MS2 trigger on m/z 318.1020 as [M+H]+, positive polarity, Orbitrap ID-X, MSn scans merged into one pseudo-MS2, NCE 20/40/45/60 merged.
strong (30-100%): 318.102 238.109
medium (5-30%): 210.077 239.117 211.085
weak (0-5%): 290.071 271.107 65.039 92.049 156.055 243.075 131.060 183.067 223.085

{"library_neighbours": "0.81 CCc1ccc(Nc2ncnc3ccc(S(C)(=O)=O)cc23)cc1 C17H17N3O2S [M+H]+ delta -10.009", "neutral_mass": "317.0946", "candidate_formulas": "C8H14F3N5O5 (+0.1 ppm), C14H15N5O2S (+0.2 ppm), C15H21Cl2NO2 (-0.7 ppm), C8H21Cl2N7S (-2.8 ppm), C13H19NO6S (+4.5 ppm); 28 CHNOPSFCl formulas within 5 ppm", "formula": "C14H15N5O2S", "smiles": "CCn1cnc2c(Nc3ccc(S(C)(=O)=O)cc3)ncnc21", "name": "9-ethyl-N-(4-methanesulfonylphenyl)-9H-purin-6-amine"}
